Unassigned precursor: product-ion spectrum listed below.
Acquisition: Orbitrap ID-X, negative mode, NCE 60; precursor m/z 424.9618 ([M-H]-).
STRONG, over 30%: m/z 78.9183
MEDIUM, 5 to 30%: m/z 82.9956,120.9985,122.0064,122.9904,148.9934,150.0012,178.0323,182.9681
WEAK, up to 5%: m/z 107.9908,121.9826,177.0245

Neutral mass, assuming [M-H]-: 424.9618 + 1.0073 = 425.9691 Da.
The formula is C16H15BrN2O3S2 (-3.9 ppm, RDBE 10).
Annotated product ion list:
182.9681 C6H3N2OS2-, loss of C10H11BrO2
178.0323 C9H8NOS-, loss of C7H6BrNO2S
177.0245 C9H7NOS-, loss of C7H7BrNO2S
150.0012 C7H4NOS-, loss of C9H10BrNO2S
148.9934 C7H3NOS-, loss of C9H11BrNO2S
122.0064 C6H4NS-, loss of C10H10BrNO3S
120.9985 C6H3NS-, loss of C10H11BrNO3S
82.9956 C4H3S-, loss of C12H11BrN2O3S
78.9183 Br-, loss of C16H14N2O3S2; bromide
The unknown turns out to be N-(2-bromo-4-methylphenyl)-4-(3-ethyl-1,2-oxazol-5-yl)thiophene-2-sulfonamide; its formula is C16H15BrN2O3S2 and its SMILES is CCc1cc(-c2csc(S(=O)(=O)Nc3ccc(C)cc3Br)c2)on1.
Heads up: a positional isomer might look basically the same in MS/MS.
